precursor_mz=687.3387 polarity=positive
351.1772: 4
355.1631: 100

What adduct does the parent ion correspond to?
[2M+Na]+
Candidate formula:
C18H24N2O4
Sum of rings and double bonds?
8
Instrument:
Bruker timsTOF Pro 2
Which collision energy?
20 eV
CCS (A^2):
259.6
